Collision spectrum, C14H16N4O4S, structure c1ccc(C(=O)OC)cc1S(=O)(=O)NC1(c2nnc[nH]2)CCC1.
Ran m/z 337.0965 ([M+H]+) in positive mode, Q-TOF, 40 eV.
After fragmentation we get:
**major, >30%** 122.0715 [C6H8N3+]
**moderate, 5-30%** 78.0343,95.0605,107.0480 [C7H7O+]
**minor, <5%** 82.0404 [C3H4N3+],120.0560 [C6H6N3+],135.0443 [C8H7O2+]
Collision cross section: 178.5
